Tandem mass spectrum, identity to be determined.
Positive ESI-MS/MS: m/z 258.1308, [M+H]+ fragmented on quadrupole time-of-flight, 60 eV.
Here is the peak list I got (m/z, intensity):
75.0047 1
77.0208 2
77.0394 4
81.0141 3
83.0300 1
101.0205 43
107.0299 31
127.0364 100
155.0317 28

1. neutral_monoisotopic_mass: 257.1227
2. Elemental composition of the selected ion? C13H18F2NO2+
3. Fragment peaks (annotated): 155.0317 C8H5F2O+; 127.0364 C7H5F2+
4. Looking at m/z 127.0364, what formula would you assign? C7H5F2+
5. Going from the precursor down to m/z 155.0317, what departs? C5H13NO
6. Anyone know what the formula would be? C13H17F2NO2
7. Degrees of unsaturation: 5
8. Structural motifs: amide; alcohol; benzene ring; aryl fluoride
9. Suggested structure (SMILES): Cc1cc(C(=O)NC(CO)C(C)C)c(F)cc1F
